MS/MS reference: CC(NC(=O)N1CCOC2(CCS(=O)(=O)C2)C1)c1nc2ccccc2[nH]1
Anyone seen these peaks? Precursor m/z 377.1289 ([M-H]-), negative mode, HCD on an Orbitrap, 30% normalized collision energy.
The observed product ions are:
- dominant (>30%): 143.0616,186.0676
- intermediate (5-30%): 41.9983,78.9857,160.0881,190.0545
- minor (<5%): 63.9623,126.0925,247.1194
